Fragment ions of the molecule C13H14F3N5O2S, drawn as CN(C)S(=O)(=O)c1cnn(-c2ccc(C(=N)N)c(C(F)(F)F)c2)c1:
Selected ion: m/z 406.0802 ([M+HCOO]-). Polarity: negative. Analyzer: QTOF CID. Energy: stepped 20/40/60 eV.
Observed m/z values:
# dominant, above 30% of base peak
225.053,333.064,360.073
# intermediate, 5-30%
135.031,164.024,184.036,225.062,226.061,318.053
# minor, below 5%
164.047,165.040,184.032,213.055,253.068,254.077,333.101
Collision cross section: 186.9
